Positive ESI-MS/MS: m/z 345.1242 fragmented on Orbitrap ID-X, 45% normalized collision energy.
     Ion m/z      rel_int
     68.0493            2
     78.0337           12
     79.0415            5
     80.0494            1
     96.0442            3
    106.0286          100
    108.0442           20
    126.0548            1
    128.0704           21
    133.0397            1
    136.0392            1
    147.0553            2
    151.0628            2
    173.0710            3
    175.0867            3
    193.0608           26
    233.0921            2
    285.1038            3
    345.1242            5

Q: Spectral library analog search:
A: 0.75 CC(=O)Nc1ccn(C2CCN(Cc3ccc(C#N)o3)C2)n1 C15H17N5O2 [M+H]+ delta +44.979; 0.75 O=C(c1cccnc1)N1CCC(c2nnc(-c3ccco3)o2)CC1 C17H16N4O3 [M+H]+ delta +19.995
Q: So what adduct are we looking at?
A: [M+H]+
Q: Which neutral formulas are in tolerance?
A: C18H17FN2O4 (-0.9 ppm), C9H19F2N6O4P (-1.2 ppm), C18H23ClF2S (-2.3 ppm), C8H19Cl2FN10 (+4.1 ppm); 43 CHNOPSFCl formulas within 5 ppm
Q: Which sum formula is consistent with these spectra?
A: C18H17FN2O4
Q: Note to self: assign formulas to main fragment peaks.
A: 193.0608 C9H9N2O3+, 128.0704 C6H10NO2+, 108.0442 C6H6NO+, 106.0286 C6H4NO+, 78.0337 C5H4N+
Q: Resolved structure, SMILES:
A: c1(C(=O)N2CC(Oc3ccccc3F)CC2C(=O)OC)cccnc1
